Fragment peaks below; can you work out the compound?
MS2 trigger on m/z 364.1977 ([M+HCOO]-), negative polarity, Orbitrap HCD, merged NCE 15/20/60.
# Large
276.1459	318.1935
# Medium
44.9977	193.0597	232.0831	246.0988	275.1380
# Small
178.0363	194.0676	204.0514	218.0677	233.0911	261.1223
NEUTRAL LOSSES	CH2O2 (formic acid from the adduct) to 318.1935
FORMULA	C16H25N5O2
NAME	8-(cyclohexylamino)-7-isopropyl-1,3-dimethyl-3,7-dihydro-1H-purine-2,6-dione
SMILES	CC(C)n1c(NC2CCCCC2)nc2c1c(=O)n(C)c(=O)n2C
